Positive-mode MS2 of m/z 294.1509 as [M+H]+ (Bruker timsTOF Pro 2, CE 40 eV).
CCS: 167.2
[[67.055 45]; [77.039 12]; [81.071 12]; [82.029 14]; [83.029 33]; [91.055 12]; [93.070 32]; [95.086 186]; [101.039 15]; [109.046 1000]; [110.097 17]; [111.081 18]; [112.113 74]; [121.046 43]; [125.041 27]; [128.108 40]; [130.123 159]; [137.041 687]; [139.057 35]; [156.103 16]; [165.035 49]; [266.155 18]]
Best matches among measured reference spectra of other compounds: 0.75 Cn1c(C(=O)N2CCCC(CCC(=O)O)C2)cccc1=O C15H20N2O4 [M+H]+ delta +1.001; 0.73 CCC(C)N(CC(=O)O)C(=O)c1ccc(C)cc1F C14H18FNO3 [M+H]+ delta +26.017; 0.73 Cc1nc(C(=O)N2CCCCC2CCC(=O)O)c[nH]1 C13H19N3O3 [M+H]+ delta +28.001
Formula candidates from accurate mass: C9H20FN7OS (+0.7 ppm), C16H20FNO3 (+3.1 ppm), C12H19N7S (+4.6 ppm), C11H20F5NO2 (+7.5 ppm), C11H23N3O4S (+9.2 ppm); 19 CHNOPSFCl formulas within 10 ppm
What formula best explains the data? C16H20FNO3
Structurally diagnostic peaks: 109.046 = fluorobenzyl
Molecular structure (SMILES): CC1CCC(CO)CN1C(=O)C1Cc2cc(F)ccc2O1
Chemical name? [1-(5-fluoro-2,3-dihydro-1-benzofuran-2-carbonyl)-6-methylpiperidin-3-yl]methanol
